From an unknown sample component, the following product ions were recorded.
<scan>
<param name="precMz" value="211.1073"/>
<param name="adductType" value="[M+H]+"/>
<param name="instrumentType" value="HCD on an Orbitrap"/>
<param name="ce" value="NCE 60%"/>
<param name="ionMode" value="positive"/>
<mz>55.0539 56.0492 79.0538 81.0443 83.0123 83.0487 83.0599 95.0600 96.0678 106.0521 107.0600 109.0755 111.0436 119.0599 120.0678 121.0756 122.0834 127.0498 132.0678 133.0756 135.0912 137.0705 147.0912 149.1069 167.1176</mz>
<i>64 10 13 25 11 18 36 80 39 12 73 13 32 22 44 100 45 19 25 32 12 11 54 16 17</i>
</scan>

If [M+H]+ is correct, the neutral compound is 211.1073 - 1.0073 = 210.1000 Da.
5 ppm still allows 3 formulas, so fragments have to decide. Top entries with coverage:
C8H16F2N2S -1.0 ppm, 18%
C10H14N2O3 -2.0 ppm, 100%
C5H15ClN6O +2.1 ppm, 9%
For C10H14N2O3, m/z 147.0912 corresponds to C9H11N2+; C8H16F2N2S offers no such fragment.
On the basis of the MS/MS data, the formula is C10H14N2O3 (-2.0 ppm; 5 rings and double bonds).
MS2 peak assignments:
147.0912 C9H11N2+, loss of CH4O3
121.0756 C7H9N2+, loss of C3H6O3
107.0600 C6H7N2+, loss of C4H8O3
95.0600 C5H7N2+, loss of C5H8O3
55.0539 C4H7+, loss of C6H8N2O3
So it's Cn1ccnc1C1OCCCC1C(=O)O, which fits C10H14N2O3.
